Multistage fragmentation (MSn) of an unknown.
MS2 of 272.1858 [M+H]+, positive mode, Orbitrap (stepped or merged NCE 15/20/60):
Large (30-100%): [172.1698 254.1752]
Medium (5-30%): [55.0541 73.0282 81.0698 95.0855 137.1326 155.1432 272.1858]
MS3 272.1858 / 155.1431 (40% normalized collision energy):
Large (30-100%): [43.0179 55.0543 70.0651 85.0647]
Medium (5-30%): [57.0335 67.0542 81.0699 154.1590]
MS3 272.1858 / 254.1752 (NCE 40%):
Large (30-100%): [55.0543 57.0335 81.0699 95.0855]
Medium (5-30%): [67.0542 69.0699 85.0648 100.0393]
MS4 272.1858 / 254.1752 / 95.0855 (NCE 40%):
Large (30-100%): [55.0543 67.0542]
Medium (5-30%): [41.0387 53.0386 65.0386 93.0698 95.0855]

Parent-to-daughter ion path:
C14H26NO4+, minus C4H7NO3 gives C10H19O+
C14H26NO4+, minus H2O gives C14H24NO3+, minus C7H13NO3 gives C7H11+
formula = C14H25NO4
smiles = C(=O)(CCC(=O)O)NC(C)C(=O)CCCCCCC
